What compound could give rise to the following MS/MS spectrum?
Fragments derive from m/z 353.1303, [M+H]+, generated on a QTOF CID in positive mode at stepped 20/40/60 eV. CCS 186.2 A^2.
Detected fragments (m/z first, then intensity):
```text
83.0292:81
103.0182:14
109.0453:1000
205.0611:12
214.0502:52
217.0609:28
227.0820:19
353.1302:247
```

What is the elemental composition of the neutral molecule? C20H17FN2O3. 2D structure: C=CCN1C(=O)c2ccc(C(=O)N(C)Cc3ccccc3F)cc2C1=O.
